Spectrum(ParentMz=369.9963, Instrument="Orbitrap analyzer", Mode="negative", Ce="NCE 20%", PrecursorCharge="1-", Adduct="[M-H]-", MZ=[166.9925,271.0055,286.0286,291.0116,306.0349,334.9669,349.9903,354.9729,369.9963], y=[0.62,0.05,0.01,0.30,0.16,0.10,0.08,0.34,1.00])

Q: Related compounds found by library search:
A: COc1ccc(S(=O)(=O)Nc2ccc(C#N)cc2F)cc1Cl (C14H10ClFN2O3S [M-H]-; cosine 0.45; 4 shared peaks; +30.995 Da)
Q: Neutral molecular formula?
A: C13H7F6NO3S
Q: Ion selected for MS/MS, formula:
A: C13H6F6NO3S-
Q: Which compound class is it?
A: Benzene and substituted derivatives / Sulfanilides
Q: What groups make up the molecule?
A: methoxy; aniline nitrogen; sulfonamide; benzene ring; aryl fluoride
Q: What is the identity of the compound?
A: Batabulin
Q: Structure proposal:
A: c1(F)c(F)c(F)c(F)c(S(=O)(=O)Nc2ccc(OC)c(F)c2)c1F
